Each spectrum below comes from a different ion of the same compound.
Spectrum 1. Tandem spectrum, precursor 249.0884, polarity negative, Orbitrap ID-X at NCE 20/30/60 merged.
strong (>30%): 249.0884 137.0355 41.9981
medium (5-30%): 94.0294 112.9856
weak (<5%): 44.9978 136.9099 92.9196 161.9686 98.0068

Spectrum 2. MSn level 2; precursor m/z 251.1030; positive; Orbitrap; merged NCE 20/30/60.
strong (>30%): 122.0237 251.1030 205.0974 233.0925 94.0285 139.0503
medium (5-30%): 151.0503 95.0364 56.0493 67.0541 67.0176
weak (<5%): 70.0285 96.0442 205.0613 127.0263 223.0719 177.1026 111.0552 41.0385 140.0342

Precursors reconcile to 250.0957 from 249.0884 as [M-H]-; 250.0957 from 251.1030 as [M+H]+.
Provide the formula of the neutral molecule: C12H14N2O4. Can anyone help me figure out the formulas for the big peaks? from the [M+H]+ precursor, 233.0925 C12H13N2O3+; 205.0974 C11H13N2O2+; 139.0503 C6H7N2O2+; 122.0237 C6H4NO2+; 94.0285 C5H4NO+. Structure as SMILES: O=C(NCC1(C(=O)O)CCC1)c1cc[nH]c(=O)c1.
